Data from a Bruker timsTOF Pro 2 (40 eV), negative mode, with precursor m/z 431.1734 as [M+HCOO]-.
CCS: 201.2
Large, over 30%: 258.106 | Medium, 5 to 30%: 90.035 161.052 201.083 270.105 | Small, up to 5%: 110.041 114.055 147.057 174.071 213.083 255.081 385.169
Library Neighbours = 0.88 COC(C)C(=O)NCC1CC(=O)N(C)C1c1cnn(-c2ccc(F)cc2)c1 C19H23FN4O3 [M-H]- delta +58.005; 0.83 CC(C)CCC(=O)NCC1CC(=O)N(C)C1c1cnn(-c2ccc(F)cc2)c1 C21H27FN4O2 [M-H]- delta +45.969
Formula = C20H23FN4O3
Smiles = CN1C(=O)CC(CNC(=O)C2CCOC2)C1c1cnn(-c2ccc(F)cc2)c1
